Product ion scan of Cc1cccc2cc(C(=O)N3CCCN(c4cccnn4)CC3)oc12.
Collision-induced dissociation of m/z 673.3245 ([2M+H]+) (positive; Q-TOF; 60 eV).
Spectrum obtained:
large [> 30 %] at m/z 159.0457 [C10H7O2+] / 205.1094 [C10H13N4O+] / 337.1658 [C19H21N4O2+].
medium [5–30 %] at m/z 136.0877 [C7H10N3+] / 177.0798 / 216.1039 [C13H14NO2+].
Collision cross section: 246.2
